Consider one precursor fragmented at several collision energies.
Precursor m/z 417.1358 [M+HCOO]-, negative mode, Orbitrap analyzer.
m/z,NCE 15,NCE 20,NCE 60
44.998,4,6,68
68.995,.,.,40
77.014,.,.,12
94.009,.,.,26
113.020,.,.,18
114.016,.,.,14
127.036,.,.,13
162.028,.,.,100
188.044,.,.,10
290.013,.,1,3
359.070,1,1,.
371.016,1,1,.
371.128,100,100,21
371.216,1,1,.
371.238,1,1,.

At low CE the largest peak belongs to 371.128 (C17H16F5N4-); by high CE, 162.028 (C5H3F3N3-) is largest.
{"fragments": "371.128 C17H16F5N4-, 162.028 C5H3F3N3-, 127.036 C7H5F2-, 114.016 C5H2F2N-, 113.020 C6H3F2-, 77.014 C4HN2-, 68.995 CF3-", "formula": "C17H17F5N4", "smiles": "Fc1ccc(CN2CCC(Nc3ccc(C(F)(F)F)nn3)CC2)cc1F"}
